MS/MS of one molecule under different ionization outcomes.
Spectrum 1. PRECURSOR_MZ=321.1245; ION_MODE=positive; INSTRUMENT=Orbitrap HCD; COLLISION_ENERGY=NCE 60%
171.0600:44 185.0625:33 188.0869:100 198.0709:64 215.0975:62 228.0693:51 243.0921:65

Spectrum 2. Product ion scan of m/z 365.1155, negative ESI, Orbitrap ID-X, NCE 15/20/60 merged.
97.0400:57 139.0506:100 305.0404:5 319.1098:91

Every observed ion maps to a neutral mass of 320.1172 from 321.1245 as [M+H]+; 320.1173 from 365.1155 as [M+HCOO]-.
Formula: C16H17FN2O4
Fragments: from the [M+HCOO]- precursor, 319.1098 C16H16FN2O4-, 97.0400 C4H5N2O-
Class: Benzene and substituted derivatives / Halobenzenes
Smiles: COC(=O)C1C(c2cccc(F)c2)c2c([nH][nH]c2=O)CC1(C)O
